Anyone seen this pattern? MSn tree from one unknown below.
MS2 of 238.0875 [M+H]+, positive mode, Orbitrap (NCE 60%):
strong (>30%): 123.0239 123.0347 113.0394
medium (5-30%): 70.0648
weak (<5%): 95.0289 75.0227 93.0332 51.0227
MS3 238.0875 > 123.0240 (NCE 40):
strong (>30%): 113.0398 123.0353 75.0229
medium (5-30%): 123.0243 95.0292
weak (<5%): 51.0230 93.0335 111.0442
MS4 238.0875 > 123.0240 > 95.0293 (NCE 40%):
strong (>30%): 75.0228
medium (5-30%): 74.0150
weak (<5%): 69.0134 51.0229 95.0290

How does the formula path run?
C12H13FNO3+ -(C5H9NO2)-> C7H4FO+ -(CO)-> C6H4F+
Formula: C12H12FNO3
Smiles: c1cc(F)ccc1C(=O)N1CCCC1C(=O)O
